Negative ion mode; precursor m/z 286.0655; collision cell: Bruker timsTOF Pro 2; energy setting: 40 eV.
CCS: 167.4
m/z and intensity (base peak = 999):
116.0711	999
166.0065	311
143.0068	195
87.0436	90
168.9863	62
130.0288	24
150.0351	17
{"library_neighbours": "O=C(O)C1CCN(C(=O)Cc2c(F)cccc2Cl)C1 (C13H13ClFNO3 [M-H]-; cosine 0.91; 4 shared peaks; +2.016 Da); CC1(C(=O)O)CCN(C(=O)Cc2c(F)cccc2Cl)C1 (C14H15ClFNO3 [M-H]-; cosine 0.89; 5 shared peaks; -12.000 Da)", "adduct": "[M-H]-", "formula": "C13H15ClFNO3", "precursor_ion": "C13H14ClFNO3-", "fragments": "168.9863 C8H3ClFO-; 166.0065 C8H5ClNO-; 143.0068 C7H5ClF-; 116.0711 C5H10NO2-; 87.0436 C4H7O2-", "smiles": "CC(C)(CNC(=O)Cc1c(F)cccc1Cl)C(=O)O"}
